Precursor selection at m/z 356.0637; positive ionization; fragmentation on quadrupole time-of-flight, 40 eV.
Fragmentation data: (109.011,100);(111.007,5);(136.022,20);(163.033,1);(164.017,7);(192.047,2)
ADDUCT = [M+H]+
FORMULA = C16H13N5OS2
SMILES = Cn1c(SCc2coc(-c3cccs3)n2)nnc1-c1ccncc1
